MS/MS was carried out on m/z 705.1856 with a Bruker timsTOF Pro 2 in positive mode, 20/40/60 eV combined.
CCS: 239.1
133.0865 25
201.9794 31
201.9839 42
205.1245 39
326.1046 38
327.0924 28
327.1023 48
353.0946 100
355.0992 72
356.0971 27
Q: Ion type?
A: [2M+H]+
Q: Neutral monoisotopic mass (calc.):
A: 352.0899
Q: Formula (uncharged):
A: C15H21BrN4O
Q: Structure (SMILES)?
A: O=C1NCCN(c2ncc(Br)cn2)C1CC1CCCCC1
Q: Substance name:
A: 4-(5-bromopyrimidin-2-yl)-3-(cyclohexylmethyl)piperazin-2-one
